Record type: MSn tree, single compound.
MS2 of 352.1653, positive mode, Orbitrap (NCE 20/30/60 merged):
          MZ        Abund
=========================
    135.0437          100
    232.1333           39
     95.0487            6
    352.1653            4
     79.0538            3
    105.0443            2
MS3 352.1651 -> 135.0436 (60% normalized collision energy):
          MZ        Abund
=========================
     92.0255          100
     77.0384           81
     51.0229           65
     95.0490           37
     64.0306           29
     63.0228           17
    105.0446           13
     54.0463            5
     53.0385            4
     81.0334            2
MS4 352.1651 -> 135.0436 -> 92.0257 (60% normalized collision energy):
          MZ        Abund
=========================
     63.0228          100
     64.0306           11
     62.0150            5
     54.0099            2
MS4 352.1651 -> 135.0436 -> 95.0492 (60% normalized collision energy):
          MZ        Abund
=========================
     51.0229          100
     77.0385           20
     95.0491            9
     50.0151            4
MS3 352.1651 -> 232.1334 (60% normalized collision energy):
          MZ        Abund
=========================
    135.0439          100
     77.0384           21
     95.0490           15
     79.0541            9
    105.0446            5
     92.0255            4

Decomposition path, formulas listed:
C20H22N3O3+ -(C12H15N3O)-> C8H7O2+ -(C2H3O)-> C6H4O+
C20H22N3O3+ -(C12H15N3O)-> C8H7O2+ -(C2O)-> C6H7O+
C20H22N3O3+ -(C6H4N2O)-> C14H18NO2+
- Precursor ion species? [M+H]+
- Provide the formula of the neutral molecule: C20H21N3O3
- Candidate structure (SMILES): COc1ccccc1C(=O)N1CCCC(COc2cc(C#N)ccn2)C1
